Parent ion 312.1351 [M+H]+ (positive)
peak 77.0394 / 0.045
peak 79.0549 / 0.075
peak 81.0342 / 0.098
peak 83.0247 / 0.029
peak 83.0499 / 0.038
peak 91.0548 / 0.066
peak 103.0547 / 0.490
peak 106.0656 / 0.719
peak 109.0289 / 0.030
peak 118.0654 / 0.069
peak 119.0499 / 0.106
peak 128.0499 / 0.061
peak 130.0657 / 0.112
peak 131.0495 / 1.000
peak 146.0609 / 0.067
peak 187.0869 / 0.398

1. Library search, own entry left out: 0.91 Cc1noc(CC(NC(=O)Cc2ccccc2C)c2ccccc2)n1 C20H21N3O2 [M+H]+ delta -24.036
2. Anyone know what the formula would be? C17H17N3O3
3. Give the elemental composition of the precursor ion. C17H18N3O3+
4. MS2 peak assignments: 131.0495 C9H7O+, 106.0656 C7H8N+, 103.0547 C8H7+
5. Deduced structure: Cc1noc(CC(NC(=O)Cc2ccco2)c2ccccc2)n1
6. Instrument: Bruker timsTOF Pro 2
7. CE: 40 eV
8. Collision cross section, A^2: 171.1
